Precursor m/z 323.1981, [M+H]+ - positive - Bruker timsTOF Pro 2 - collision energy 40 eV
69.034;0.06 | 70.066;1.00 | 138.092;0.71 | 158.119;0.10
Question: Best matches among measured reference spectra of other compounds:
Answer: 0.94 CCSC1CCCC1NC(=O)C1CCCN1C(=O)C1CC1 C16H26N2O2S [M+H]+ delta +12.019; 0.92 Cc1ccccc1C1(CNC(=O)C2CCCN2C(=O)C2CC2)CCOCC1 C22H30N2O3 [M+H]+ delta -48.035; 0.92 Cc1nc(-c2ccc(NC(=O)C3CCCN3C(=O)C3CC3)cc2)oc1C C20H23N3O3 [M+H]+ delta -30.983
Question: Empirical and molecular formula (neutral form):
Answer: C17H26N2O4
Question: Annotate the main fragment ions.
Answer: 158.119 C8H16NO2+, 138.092 C8H12NO+, 70.066 C4H8N+, 69.034 C4H5O+
Question: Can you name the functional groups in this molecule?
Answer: ester, amide, pyrrolidine
Question: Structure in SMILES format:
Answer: CCOC(=O)C1CCC(NC(=O)C2CCCN2C(=O)C2CC2)C1
